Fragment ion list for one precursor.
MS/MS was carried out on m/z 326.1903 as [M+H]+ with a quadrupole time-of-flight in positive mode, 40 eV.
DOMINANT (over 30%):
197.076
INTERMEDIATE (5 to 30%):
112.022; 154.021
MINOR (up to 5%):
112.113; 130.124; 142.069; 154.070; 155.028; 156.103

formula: C16H27N3O2S
smiles: CC(C)Cc1ncc(CNC(=O)N2CCC(C)(CO)CC2)s1
